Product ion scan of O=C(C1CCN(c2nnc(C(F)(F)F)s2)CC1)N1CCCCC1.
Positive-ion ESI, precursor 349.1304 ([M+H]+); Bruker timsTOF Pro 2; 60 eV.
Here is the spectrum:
246.032	90	C9H7F3N3S+
208.016	86	C6H5F3N3S+
206.000	58	C6H3F3N3S+
182.000	100	C4H3F3N3S+
152.973	27	C3F3N2S+
124.022	14
92.050	21	C6H6N+
86.097	31	C5H12N+
